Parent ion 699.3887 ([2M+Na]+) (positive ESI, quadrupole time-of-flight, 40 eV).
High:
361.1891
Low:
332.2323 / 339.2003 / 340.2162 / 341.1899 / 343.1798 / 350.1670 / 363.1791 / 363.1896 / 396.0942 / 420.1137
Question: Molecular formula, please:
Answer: C21H26N2O2
Question: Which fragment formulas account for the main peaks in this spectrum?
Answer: 361.1891 C21H26N2NaO2+
